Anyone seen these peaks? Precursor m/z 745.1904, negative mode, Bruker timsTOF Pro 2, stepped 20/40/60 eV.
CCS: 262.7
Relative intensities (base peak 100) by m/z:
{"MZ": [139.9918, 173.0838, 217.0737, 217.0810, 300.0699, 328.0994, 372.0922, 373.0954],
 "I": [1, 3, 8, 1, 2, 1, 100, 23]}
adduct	[2M-H]-
formula	C19H19NO5S
fragments	372.0922 C19H18NO5S-
name	(1s,3s)-3-(3-phenylmethanesulfonylbenzamido)cyclobutane-1-carboxylic acid
smiles	O=C(NC1CC(C(=O)O)C1)c1cccc(S(=O)(=O)Cc2ccccc2)c1
